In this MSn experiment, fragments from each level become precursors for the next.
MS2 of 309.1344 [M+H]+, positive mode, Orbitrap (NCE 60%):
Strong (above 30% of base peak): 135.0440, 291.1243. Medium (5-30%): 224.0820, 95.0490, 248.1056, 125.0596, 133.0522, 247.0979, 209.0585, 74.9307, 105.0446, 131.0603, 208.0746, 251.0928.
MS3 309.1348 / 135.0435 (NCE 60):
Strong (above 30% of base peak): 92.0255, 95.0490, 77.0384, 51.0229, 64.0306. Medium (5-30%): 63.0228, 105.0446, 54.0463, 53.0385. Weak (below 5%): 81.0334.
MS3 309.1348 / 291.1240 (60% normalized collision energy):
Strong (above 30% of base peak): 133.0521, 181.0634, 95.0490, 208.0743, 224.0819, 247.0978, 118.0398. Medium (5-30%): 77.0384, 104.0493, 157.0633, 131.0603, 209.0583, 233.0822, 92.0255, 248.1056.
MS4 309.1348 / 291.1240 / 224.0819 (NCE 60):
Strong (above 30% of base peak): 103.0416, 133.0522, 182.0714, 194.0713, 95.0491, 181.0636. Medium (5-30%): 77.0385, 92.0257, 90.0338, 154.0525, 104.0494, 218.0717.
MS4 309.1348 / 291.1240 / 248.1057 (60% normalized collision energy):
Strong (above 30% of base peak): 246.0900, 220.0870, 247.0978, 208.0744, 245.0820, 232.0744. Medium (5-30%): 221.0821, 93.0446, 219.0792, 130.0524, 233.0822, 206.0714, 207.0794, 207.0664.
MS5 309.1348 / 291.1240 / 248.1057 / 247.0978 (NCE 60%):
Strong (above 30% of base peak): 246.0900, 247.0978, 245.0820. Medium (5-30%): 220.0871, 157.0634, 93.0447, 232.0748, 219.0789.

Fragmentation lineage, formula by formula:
C17H17N4O2+, minus C9H10N4 gives C8H7O2+
C17H17N4O2+, minus H2O gives C17H15N4O+, minus C2H3O gives C15H12N4+, minus H gives C15H11N4+
Question: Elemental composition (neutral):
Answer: C17H16N4O2
Question: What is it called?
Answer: N-{2-CYCLOPROPYL-[1,2,4]TRIAZOLO[1,5-A]PYRIDIN-8-YL}-4-METHOXYBENZAMIDE
Question: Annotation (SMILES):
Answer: COc1ccc(C(=O)Nc2cccn3nc(C4CC4)nc23)cc1
